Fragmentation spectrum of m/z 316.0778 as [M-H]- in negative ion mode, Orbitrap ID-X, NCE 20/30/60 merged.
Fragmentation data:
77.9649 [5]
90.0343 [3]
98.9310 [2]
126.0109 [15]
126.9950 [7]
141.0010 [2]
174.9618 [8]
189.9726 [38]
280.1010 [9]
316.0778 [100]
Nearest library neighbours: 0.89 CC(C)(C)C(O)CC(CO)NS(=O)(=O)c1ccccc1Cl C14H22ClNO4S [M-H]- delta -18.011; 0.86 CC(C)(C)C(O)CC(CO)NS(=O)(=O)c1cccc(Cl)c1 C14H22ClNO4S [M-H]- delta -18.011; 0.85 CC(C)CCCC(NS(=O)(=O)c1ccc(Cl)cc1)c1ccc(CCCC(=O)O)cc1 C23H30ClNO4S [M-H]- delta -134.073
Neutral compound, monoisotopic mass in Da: 317.0852
So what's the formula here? C14H20ClNO3S
Write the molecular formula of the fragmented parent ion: C14H19ClNO3S-
Annotate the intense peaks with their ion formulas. 280.1010 C14H18NO3S-; 189.9726 C6H5ClNO2S-; 174.9618 C6H4ClO2S-; 77.9649 NO2S-
NEUTRAL_LOSSES: ClH (hydrogen chloride) to 280.1010
Which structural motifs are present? alcohol, sulfonamide, benzene ring, aryl chloride
SMILES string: OC(CNS(=O)(=O)c1ccccc1Cl)C1CCCCC1
